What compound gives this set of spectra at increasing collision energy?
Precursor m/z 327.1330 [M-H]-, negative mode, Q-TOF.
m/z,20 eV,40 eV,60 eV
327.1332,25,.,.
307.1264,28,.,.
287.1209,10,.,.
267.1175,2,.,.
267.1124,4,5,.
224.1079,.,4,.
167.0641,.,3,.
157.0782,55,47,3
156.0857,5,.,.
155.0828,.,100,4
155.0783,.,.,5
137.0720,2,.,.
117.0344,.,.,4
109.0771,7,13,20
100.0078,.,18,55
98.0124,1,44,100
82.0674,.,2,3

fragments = 307.1264 C16H17F2N2O2-, 155.0828 C7H11N2O2-, 109.0771 C6H9N2-, 98.0124 C3H2N2O2-
formula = C16H19F3N2O2
name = (5S)-5-[(2S)-butan-2-yl]-3-(3,3,3-trifluoro-2-phenylpropyl)imidazolidine-2,4-dione
smiles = N1C(=O)N(CC(c2ccccc2)C(F)(F)F)C(=O)C1C(C)CC
